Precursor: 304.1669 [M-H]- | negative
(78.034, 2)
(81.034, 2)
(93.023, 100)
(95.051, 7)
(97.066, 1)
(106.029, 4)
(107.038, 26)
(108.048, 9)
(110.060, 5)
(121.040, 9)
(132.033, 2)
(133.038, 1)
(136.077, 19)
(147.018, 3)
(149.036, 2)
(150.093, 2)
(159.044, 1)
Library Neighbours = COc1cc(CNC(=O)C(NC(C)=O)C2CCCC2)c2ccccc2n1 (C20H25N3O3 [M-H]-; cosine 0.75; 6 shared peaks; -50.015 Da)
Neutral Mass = 305.1739
Formula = C16H23N3O3
Groups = amide, lactam, pyridine
Smiles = CCCOc1cc(CNC(=O)C2CC(C)CC(=O)N2)ccn1
Instrument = Bruker timsTOF Pro 2
Collision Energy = 60 eV
Ccs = 184.5
